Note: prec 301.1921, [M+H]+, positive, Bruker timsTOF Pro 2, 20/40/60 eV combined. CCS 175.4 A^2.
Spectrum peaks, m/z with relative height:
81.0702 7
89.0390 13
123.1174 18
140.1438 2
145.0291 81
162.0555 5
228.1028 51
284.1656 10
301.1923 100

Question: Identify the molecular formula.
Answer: C18H24N2O2
Question: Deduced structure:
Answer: CC1(C)CC(NC(=O)c2cc3ccccc3o2)CC(C)(C)N1
